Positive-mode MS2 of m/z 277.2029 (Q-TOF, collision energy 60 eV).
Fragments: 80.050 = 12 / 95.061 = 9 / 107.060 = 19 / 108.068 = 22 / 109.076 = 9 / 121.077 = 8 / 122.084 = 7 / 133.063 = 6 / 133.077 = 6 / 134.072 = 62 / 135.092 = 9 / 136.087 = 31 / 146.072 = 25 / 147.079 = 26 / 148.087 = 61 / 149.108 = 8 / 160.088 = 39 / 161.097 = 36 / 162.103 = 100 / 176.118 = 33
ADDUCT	[M+H]+
FORMULA	C15H24N4O
SMILES	CC1CN(c2ncnc3c2CN(C)CC3)CC(C)(C)O1
NAME	2,2,6-trimethyl-4-{6-methyl-5H,6H,7H,8H-pyrido[4,3-d]pyrimidin-4-yl}morpholine
